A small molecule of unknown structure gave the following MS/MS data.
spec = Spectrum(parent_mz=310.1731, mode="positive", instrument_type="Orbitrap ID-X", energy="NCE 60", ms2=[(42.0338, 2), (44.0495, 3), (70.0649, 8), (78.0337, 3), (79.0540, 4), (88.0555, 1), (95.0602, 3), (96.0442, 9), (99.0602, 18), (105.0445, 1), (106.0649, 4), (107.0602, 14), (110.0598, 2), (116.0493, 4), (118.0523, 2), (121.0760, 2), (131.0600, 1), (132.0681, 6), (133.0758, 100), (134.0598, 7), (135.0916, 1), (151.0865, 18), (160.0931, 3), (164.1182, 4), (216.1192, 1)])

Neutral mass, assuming [M+H]+: 310.1731 - 1.0073 = 309.1658 Da.
5 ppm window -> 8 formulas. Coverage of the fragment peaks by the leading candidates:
C18H25ClFN -0.4 ppm, 21%
C11H19N9O2 -1.1 ppm, 90%
C16H21F2N3O +1.8 ppm, 100%
C13H22F3N3O2 -1.9 ppm, 24%
C14H26F2NO2P -3.6 ppm, 23%
m/z 99.0602 unexplained by C11H19N9O2; explained by C16H21F2N3O as C6H8F+.
C16H21F2N3O was retained as the molecular formula: +1.8 ppm, RDBE 7, best fragment agreement.
Key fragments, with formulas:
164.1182 C9H14N3+, loss of C7H8F2O
151.0865 C8H11N2O+, loss of C8H11F2N
134.0598 C8H8NO+, loss of C8H14F2N2
133.0758 C8H9N2+, loss of C8H13F2NO
132.0681 C8H8N2+, loss of C8H14F2NO
107.0602 C6H7N2+, loss of C10H15F2NO
99.0602 C6H8F+, loss of C10H14FN3O
96.0442 C5H6NO+, loss of C11H16F2N2
70.0649 C4H8N+, loss of C12H14F2N2O
With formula C16H21F2N3O, the structure that explains the spectrum is CN(C(=O)C1CCC(F)(F)CC1)C1CN(c2ccccn2)C1.
